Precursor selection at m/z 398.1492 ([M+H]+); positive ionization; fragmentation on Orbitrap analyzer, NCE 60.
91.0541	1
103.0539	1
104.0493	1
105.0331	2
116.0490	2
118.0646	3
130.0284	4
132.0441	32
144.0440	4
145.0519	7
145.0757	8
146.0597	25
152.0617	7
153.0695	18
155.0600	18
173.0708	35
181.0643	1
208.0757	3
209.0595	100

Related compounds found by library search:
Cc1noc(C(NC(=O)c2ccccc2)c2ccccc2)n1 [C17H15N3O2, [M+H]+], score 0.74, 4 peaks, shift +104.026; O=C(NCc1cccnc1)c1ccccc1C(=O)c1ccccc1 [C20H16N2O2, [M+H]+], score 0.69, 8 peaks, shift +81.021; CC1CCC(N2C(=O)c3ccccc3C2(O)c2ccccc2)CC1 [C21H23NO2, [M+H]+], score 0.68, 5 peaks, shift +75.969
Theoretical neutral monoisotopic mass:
397.1426
Best-fit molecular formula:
C24H19N3O3
Fragment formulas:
209.0595 C14H9O2+, 173.0708 C10H9N2O+, 155.0600 C10H7N2+, 146.0597 C9H8NO+, 132.0441 C8H6NO+
Q: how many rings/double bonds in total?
17
Which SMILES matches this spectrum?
c1ccc2c(=O)n(C)nc(CNC(=O)c3ccccc3C(=O)c3ccccc3)c2c1
